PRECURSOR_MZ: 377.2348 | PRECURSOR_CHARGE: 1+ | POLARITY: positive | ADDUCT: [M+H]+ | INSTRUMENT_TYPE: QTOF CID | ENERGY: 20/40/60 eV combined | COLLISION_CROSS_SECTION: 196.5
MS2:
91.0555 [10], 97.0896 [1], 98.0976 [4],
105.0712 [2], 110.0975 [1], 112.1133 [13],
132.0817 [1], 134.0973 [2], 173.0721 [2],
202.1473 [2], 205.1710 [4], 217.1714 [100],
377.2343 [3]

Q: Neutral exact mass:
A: 376.2263
Q: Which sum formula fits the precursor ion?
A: C23H29N4O+
Q: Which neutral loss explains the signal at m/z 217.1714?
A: C9H8N2O
Q: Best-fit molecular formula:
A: C23H28N4O
Q: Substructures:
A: tertiary amine; benzene ring; piperazine; pyrimidine
Q: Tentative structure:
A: c1ccccc1CN1CCN(CCc2nc3ccccc3c(=O)[nH]2)CC1(C)C
